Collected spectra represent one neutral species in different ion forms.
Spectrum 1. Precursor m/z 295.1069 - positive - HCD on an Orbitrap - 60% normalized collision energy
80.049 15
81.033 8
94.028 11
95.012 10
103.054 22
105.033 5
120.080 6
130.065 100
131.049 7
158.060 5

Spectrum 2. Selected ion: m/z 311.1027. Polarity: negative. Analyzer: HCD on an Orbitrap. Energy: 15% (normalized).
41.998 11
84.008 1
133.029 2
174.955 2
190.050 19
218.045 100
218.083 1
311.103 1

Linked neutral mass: 312.1102 from 295.1069 as [M+H-H2O]+, 312.1100 from 311.1027 as [M-H]-
From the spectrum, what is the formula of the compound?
C17H16N2O4
Annotate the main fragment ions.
from the [M-H]- precursor, 218.045 C11H8NO4-; 190.050 C10H8NO3-; 41.998 CNO-
Structure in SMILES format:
O=C(NCC(O)c1ccc(-c2ccco2)o1)Nc1ccccc1
